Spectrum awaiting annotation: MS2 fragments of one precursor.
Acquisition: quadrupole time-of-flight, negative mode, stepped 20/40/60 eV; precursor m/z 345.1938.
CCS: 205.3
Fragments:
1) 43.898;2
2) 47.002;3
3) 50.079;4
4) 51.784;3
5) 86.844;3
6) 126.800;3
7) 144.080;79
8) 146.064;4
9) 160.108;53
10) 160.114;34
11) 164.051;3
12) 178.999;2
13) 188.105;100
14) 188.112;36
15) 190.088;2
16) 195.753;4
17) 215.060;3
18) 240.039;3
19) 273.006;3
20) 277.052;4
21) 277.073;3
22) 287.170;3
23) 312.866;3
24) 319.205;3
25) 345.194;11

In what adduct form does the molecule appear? [M-H]-
Precursor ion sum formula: C18H25N4O3-
Assign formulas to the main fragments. 188.112 C12H14NO-; 160.114 C11H14N-; 146.064 C9H8NO-
Write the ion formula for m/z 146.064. C9H8NO-
Provide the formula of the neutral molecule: C18H26N4O3
Best-matching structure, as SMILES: Cc1cc(C)cc(N2CCC(C(=O)NCCNC(=O)N(C)C)C2=O)c1
